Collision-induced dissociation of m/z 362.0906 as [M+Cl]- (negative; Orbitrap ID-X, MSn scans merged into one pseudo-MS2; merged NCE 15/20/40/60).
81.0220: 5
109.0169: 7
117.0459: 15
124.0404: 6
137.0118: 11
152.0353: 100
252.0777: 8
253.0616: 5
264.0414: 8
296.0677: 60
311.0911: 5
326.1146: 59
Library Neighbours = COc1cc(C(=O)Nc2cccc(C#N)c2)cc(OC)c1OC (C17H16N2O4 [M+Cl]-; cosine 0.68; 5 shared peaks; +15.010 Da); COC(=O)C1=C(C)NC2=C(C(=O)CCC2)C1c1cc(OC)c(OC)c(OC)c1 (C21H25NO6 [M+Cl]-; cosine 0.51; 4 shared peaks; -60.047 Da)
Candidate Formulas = C11H18N7O3P (+1.0 ppm), C17H17N3O4 (-2.2 ppm), C11H22ClN3O6 (+4.5 ppm), C10H23ClN5O3P (-4.6 ppm), C12H20F3N3O2S (-5.0 ppm); 25 CHNOPSFCl formulas within 5 ppm
Formula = C17H17N3O4
Fragments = 326.1146 C17H16N3O4-; 296.0677 C15H10N3O4-; 117.0459 C7H5N2-
Smiles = COc1cc(NC(=O)c2n[nH]c3ccccc23)cc(OC)c1OC
Name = N-(3,4,5-trimethoxyphenyl)-1H-indazole-3-carboxamide
